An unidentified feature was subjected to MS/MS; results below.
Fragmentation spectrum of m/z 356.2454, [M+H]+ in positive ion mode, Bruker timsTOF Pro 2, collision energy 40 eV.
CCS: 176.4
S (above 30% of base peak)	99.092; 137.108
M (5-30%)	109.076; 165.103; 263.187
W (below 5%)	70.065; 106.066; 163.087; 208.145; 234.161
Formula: C20H29N5O
Smiles: CCn1nc(C)c(CC(=O)N2CCN(CCc3ccncc3)CC2)c1C
